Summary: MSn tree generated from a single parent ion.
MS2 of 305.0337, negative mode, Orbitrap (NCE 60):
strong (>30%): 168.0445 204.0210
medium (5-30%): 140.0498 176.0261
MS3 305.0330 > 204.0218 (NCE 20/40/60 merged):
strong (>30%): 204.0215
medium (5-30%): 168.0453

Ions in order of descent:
C14H10ClN2O4- -(C3H3NO3)-> C11H7ClNO-
Q: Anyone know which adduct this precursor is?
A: [M-H]-
Q: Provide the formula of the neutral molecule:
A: C14H11ClN2O4
Q: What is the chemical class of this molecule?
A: Carboxylic acids and derivatives / Amino acids, peptides, and analogues
Q: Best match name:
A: Vadadustat
Q: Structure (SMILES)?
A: c1(-c2cnc(C(=O)NCC(=O)O)c(O)c2)cccc(Cl)c1
